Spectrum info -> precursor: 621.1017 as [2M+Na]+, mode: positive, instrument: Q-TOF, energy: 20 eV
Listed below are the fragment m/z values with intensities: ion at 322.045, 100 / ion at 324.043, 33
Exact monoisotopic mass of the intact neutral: 299.0561. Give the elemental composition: C13H14ClNO5. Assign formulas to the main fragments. 322.045 C13H14ClNNaO5+.
